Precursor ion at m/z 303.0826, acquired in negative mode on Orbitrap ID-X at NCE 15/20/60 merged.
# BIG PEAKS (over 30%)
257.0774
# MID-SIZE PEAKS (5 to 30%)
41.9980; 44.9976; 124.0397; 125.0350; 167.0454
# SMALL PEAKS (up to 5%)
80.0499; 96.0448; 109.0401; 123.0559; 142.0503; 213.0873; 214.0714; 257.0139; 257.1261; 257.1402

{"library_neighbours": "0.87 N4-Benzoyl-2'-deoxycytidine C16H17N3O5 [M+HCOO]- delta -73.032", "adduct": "[M+HCOO]-", "formula": "C10H14N2O6", "precursor_ion": "C11H15N2O8-", "diagnostic_ions": "41.9980 = cyanate", "class": "Nucleosides, nucleotides, and analogues / Pyrimidine nucleosides", "np_class": "Carbohydrates > Nucleosides > Pyrimidine nucleos(t)ides", "groups": "alcohol; pyrimidine", "name": "5-Methyluridine", "smiles": "Cc1cn(C2OC(CO)C(O)C2O)c(=O)[nH]c1=O"}
